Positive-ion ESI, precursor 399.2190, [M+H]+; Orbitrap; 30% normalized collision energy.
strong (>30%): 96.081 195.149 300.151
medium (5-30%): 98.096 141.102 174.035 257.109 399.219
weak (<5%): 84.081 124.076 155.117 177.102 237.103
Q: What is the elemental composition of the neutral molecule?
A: C22H27FN4O2
Q: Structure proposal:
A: CN(C(=O)c1cc2cccnc2cc1F)C1CCN(CC(=O)N2CCCC2)CC1
